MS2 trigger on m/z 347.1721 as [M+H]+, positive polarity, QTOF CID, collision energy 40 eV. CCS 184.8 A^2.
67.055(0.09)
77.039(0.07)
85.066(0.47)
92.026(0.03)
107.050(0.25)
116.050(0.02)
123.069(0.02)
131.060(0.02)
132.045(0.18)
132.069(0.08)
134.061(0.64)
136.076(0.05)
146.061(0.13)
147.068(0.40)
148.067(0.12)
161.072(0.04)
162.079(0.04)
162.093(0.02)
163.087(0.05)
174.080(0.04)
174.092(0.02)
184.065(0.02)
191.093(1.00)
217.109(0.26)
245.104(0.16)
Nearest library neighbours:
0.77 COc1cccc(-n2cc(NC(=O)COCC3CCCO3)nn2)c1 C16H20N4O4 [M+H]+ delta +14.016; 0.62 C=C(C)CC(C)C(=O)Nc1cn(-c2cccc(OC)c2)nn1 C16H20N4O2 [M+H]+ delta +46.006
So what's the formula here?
C17H22N4O4
Annotated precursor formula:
C17H23N4O4+
Annotate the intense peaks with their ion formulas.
191.093 C9H11N4O+, 147.068 C7H7N4+, 85.066 C5H9O+
Class-specific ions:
77.039 = phenyl
Present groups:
amide, methoxy, benzene ring
Annotated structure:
COc1cccc(-n2cc(NC(=O)C(C)OCC3CCCO3)nn2)c1
